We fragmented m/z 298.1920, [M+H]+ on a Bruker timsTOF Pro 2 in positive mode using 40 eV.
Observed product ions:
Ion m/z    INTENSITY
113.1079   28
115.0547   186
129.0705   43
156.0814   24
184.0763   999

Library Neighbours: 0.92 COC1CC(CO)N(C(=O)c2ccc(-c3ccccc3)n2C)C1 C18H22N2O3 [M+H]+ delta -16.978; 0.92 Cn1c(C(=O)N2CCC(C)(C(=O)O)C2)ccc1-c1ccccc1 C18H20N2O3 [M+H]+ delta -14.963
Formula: C18H23N3O
Fragments: 184.0763 C12H10NO+
Groups: amide; secondary amine; benzene ring; piperidine
Smiles: CNC1CCCN(C(=O)c2ccc(-c3ccccc3)n2C)C1
